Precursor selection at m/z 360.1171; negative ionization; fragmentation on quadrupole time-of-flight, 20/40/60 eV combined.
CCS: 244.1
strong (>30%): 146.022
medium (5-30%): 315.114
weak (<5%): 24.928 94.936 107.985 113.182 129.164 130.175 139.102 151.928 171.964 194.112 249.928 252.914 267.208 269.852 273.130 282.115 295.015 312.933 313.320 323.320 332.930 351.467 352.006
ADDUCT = [M+HCOO]-
NEUTRAL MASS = 315.1195
FORMULA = C14H16F3N3O2
FRAGMENTS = 146.022 C6H3F3N-
SMILES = CCC(=O)N1CCC(NC(=O)c2ccncc2C(F)(F)F)C1
NAME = N-(1-propanoylpyrrolidin-3-yl)-3-(trifluoromethyl)pyridine-4-carboxamide
